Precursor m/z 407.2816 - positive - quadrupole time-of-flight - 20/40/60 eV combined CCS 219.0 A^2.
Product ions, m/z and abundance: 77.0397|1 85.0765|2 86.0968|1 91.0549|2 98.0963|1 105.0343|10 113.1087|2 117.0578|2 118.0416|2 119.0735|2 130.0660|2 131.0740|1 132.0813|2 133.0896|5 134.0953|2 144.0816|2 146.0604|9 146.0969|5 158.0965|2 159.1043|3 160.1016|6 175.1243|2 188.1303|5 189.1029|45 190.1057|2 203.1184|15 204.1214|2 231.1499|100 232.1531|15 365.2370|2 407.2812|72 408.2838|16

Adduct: [M+H]+
Candidate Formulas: C15H35FN10S (-1.9 ppm), C25H34N4O (+2.6 ppm), C17H38N6O3S (+4.2 ppm), C18H39N4O4P (+8.4 ppm), C17H33F3N8 (-9.1 ppm); 33 CHNOPSFCl formulas within 10 ppm
Formula: C25H34N4O
Diagnostic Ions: 105.0343 = benzoyl
Smiles: CC(C)N1CCN(c2ccc(C(=O)N3CCN(C)CC3c3ccccc3)cc2)CC1
